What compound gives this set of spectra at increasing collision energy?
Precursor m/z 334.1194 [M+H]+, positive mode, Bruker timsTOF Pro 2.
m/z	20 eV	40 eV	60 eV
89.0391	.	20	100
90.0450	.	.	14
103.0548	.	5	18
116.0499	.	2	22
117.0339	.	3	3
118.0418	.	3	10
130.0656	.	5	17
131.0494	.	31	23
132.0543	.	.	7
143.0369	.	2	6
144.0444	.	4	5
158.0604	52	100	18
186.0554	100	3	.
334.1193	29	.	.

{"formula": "C19H15N3O3", "smiles": "COc1ccccc1-c1noc(-c2cc3ccccc3c(=O)n2C)n1"}
